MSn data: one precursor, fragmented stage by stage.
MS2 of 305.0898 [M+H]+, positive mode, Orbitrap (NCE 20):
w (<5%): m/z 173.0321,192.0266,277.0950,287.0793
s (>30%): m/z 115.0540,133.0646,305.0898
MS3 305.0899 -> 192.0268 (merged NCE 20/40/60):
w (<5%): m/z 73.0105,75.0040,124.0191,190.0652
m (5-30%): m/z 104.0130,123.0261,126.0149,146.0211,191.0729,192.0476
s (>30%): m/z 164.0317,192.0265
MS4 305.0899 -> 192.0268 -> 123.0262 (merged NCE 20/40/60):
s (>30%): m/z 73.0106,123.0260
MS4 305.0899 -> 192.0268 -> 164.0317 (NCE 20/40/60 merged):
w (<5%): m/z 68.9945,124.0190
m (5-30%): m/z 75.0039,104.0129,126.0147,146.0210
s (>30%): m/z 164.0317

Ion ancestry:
C16H12F3N2O+ -(C6H8FN)-> C10H4F2NO+ -(CO)-> C9H4F2N+
Q: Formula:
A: C16H11F3N2O
Q: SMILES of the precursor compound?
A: FC(F)(F)c1ccc(C2=NC3c4ccccc4CC3O2)nc1
